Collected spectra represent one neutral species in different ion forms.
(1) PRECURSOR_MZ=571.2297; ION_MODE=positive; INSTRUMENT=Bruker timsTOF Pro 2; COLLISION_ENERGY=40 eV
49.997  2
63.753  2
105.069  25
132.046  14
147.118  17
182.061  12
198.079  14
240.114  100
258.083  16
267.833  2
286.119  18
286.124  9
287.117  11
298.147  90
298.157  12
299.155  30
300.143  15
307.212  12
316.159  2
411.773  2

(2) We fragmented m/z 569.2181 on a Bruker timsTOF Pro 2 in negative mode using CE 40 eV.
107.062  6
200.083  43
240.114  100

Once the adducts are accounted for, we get 285.1112 from 571.2297 as [2M+H]+, 285.1127 from 569.2181 as [2M-H]-.
What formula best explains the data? C15H15N3O3. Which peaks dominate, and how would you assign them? from the [2M-H]- precursor, 240.114 C14H14N3O-, 200.083 C11H10N3O-, 107.062 C6H7N2-. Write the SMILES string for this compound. C(C(=O)O)c1cccc(NC(=O)c2cnn(C3CC3)c2)c1.
